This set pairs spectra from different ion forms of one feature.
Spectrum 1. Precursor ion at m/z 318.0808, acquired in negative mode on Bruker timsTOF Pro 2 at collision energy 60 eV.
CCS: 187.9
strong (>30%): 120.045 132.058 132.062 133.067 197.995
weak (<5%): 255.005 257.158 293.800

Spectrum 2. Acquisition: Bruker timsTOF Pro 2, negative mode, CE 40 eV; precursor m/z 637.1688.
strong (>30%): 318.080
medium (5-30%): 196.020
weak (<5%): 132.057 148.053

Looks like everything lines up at 319.0881 from 318.0808 as [M-H]-, 319.0880 from 637.1688 as [2M-H]- neutral.
formula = C16H17NO4S
fragments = from the [2M-H]- precursor, 318.080 C16H16NO4S-
smiles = CC1Cc2cc(S(=O)(=O)N(C)c3cccc(O)c3)ccc2O1
